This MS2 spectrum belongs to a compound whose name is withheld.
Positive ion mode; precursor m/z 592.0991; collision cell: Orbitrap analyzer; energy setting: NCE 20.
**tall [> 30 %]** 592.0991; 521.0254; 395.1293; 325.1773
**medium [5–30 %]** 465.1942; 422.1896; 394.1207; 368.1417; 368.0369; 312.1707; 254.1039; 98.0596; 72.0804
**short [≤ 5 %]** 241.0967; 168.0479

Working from [M+H]+: M = 592.0991 - 1.0073 = 591.0918 Da.
Elemental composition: C23H26IN7O2S, +0.8 ppm, RDBE 14.
Product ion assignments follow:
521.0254 C19H18IN6O2S+, loss of pyrrolidine (C4H9N)
465.1942 C23H27N7O2S+, loss of an iodine radical (I)
395.1293 C19H19N6O2S+, loss of C4H8IN
368.0369 C13H15IN5+, loss of C10H12N2O2S
325.1773 C17H21N6O+, loss of C6H6INOS
98.0596 C5H8NO+, loss of C18H19IN6OS
72.0804 C4H10N+, loss of C19H17IN6O2S
Which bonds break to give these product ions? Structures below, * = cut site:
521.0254 *C(=O)Nc1cccc(Nc2ncc(I)c(NCCCNC(=O)c3cccs3)n2)c1
465.1942 *c1cnc(Nc2cccc(NC(=O)N3CCCC3)c2)nc1NCCCNC(=O)c1cccs1
395.1293 *C(=O)Nc1cccc(Nc2ncc(*)c(NCCCNC(=O)c3cccs3)n2)c1
325.1773 *CCNc1nc(Nc2cccc(NC(=O)N3CCCC3)c2)ncc1*
To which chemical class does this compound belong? Benzenoids > Benzene and substituted derivatives > N-phenylureas
Hence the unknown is O=C(NCCCNc1nc(Nc2cccc(NC(=O)N3CCCC3)c2)ncc1I)c1cccs1, corresponding to C23H26IN7O2S.
